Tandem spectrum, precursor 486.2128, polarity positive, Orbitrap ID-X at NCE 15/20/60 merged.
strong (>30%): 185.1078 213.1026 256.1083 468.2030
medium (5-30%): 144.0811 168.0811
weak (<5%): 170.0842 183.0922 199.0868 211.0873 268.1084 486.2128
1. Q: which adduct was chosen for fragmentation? [M+H-H2O]+
2. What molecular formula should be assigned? C27H29N5O5
3. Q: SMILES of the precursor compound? c1cccc2c1C(O)(CC1C(=O)NC(O)(C(C)C)c3nc4ccccc4c(=O)n31)C1NC(C)(C)C(=O)N21
4. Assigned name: Scequinadoline I
5. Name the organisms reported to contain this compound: Pseudallescheria boydii
